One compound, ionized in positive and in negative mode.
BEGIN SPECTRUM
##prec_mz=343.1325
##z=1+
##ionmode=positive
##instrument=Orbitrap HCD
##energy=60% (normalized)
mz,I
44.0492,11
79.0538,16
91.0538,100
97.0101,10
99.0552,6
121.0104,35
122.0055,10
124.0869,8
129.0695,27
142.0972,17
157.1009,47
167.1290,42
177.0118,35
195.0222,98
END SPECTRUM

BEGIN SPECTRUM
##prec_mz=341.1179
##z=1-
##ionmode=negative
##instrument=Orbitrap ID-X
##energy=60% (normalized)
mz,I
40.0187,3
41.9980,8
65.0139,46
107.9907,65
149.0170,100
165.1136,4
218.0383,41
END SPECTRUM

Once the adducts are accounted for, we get 342.1252 from 343.1325 as [M+H]+, 342.1252 from 341.1179 as [M-H]-.
Q: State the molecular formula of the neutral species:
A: C16H18N6OS
Q: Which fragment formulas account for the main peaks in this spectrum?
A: from the [M+H]+ precursor, 177.0118 C8H5N2OS+, 167.1290 C8H15N4+, 124.0869 C6H10N3+, 44.0492 C2H6N+
Q: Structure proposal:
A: C(C)(C)c1nnc2n1CCN(C(=O)c1cc(-c3cccs3)[nH]n1)C2
Q: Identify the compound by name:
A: 5-[3-(PROPAN-2-YL)-5H,6H,7H,8H-[1,2,4]TRIAZOLO[4,3-A]PYRAZINE-7-CARBONYL]-3-(THIOPHEN-2-YL)-1H-PYRAZOLE
